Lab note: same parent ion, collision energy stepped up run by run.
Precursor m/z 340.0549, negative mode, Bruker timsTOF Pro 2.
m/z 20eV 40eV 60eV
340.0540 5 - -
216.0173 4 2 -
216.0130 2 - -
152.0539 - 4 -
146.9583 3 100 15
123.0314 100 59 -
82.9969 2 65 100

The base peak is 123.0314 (C4H3N4O-) when the collision energy is low and 82.9969 (C4H3S-) when it is high.
ADDUCT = [M-H]-
FORMULA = C12H15N5O3S2
SMILES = O=C(NCc1c[nH]nn1)c1sccc1S(=O)(=O)N1CCCC1
